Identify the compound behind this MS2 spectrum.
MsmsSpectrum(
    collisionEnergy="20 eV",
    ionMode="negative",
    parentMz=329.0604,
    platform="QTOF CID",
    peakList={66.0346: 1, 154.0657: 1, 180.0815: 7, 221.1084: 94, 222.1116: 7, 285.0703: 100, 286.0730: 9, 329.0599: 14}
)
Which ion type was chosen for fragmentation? [M-H]-
What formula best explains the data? C16H14N2O4S
In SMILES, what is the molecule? Cc1cc(C#N)ccc1S(=O)(=O)Nc1cccc(CC(=O)O)c1
Compound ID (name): 2-[3-(4-cyano-2-methylbenzenesulfonamido)phenyl]acetic acid
